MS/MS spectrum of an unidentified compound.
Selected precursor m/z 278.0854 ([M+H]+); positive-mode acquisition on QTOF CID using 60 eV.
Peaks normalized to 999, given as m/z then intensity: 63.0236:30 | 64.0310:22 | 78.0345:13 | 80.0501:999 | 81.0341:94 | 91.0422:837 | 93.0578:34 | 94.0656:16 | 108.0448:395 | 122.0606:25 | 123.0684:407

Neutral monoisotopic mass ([M+H]+): 278.0854 - 1.0073 = 277.0781 Da
Mass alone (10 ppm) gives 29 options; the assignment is C14H15NO3S, error +3.1 ppm, RDBE 8.
Annotated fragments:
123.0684 C7H9NO+, loss of C7H7O2S
108.0448 C6H6NO+, loss of C8H10O2S
93.0578 C6H7N+, loss of C8H9O3S
91.0422 C6H5N+, loss of C8H11O3S
80.0501 C5H6N+, loss of C9H10O3S
63.0236 C5H3+, loss of C9H13NO3S
Which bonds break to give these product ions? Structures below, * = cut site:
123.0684 *Cc1cccc(OC)n1
108.0448 *c1cccc(OC)n1
93.0578 *Cc1cccc(*)n1
91.0422 *Cc1cccc(*)n1
The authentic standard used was 2-methoxy-6-[(3-methoxybenzenesulfinyl)methyl]pyridine, C14H15NO3S, SMILES COc1cccc(S(=O)Cc2cccc(OC)n2)c1.
